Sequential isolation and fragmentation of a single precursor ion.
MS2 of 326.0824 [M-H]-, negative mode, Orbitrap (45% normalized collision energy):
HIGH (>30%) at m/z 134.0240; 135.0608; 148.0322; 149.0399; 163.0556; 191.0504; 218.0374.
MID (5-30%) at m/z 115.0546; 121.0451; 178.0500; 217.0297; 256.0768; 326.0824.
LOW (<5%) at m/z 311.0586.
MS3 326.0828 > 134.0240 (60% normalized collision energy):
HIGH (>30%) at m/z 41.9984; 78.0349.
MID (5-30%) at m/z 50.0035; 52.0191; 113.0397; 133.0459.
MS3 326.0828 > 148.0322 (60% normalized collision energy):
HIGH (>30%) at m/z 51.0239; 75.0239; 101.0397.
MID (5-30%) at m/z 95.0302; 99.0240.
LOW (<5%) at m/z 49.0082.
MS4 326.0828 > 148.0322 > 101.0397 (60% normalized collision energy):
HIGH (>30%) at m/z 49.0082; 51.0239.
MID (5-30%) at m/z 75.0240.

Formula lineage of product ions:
C18H13FNO4- -(C11H9FO2)-> C7H4NO2-
Q: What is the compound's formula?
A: C18H14FNO4
Q: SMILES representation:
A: CC(=O)C1=C(O)C(=O)N(c2ccc(O)cc2)C1c1cccc(F)c1
